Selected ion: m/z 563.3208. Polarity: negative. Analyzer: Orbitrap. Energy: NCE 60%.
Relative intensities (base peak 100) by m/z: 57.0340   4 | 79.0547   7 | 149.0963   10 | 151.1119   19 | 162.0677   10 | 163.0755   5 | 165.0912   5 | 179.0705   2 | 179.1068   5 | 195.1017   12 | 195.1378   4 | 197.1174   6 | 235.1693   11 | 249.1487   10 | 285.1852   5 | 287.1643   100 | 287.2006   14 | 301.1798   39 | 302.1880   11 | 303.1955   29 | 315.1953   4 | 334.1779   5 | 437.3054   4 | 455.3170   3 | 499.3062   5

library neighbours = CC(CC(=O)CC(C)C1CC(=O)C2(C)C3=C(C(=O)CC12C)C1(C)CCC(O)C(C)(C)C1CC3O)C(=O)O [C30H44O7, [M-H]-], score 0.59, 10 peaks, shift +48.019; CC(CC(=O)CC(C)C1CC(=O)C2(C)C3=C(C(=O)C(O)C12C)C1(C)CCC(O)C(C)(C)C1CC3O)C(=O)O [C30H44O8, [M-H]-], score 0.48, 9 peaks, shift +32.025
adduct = [M+HCOO]-
candidate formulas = C25H48FN4O2PS (+1.2 ppm), C30H46O7 (-3.4 ppm), C23H46N6O5S (-4.7 ppm); 67 CHNOPSFCl formulas within 5 ppm
formula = C30H46O7
np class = Terpenoids / Triterpenoids
smiles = C(C(=O)CC(C)C(=O)O)C(C)C1CC(O)C2(C)C3=C(C(=O)CC12C)C1(C)CCC(O)C(C)(C)C1CC3O
name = Ganoderic Acid C2
main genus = Ganoderma
